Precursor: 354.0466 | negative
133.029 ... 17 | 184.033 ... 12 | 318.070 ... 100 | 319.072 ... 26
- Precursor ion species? [M+Cl]-
- What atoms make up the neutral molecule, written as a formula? C17H15ClFNO2
- Major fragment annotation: 318.070 C17H14ClFNO2-, 184.033 C9H8ClFN-, 133.029 C8H5O2-
- List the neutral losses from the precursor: ClH (hydrogen chloride) to 318.070
- What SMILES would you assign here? O=C(Cc1ccccc1O)NC1CC1c1ccc(Cl)c(F)c1
- Instrument: Bruker timsTOF Pro 2
- CE: 20 eV
- CCS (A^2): 254.0
